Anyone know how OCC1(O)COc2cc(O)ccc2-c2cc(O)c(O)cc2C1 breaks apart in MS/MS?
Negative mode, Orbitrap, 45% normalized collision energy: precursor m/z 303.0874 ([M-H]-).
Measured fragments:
dominant (> 30 %): 230.057 [C13H10O4-], 231.065 [C13H11O4-], 243.065 [C14H11O4-]
intermediate (5–30 %): 109.029 [C6H5O2-], 212.047 [C13H8O3-], 213.055 [C13H9O3-], 215.034 [C12H7O4-], 216.042 [C12H8O4-], 227.034 [C13H7O4-], 229.050 [C13H9O4-], 255.065 [C15H11O4-], 303.086 [C16H15O6-]
